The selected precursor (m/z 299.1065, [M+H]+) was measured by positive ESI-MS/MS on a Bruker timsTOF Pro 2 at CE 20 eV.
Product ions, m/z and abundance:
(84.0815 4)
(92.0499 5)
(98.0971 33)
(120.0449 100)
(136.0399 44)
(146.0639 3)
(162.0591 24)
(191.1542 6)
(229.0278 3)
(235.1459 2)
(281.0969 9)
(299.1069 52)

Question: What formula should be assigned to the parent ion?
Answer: C13H19N2O4S+
Question: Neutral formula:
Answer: C13H18N2O4S
Question: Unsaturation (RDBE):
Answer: 6
Question: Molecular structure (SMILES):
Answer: CC1CCCN(S(=O)(=O)Nc2cccc(C(=O)O)c2)C1
